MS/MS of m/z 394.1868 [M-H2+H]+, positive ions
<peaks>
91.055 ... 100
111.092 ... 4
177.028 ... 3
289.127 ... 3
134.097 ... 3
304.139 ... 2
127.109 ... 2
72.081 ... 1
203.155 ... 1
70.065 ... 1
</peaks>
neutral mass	395.1933
formula	C19H24F3N5O
groups	amide; tertiary amine; benzene ring; piperazine; pyrazole; trifluoromethyl
smiles	CN1CCN(Cc2ccccc2)C(CNC(=O)c2cc(C(F)(F)F)nn2C)C1
instrument	Bruker timsTOF Pro 2
collision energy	20/40/60 eV combined
